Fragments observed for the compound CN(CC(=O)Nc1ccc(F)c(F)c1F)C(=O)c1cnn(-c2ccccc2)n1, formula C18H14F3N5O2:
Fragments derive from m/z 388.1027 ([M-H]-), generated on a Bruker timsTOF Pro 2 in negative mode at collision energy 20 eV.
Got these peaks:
S [>30%] at m/z 388.1033 [C18H13F3N5O2-],368.0968 [C18H12F2N5O2-],263.0514.
M [5-30%] at m/z 275.0379,243.0387 [C10H6F3N2O2-],215.0937 [C11H11N4O-],154.0105 [C7H2F2NO-],144.0566 [C8H6N3-].
W [<5%] at m/z 353.0731 [C17H9F2N5O2-],248.0271,223.0318,197.0535 [C9H7F2N2O-],122.0362 [C5H4N3O-],117.0455,92.0509.
Collision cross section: 187.9
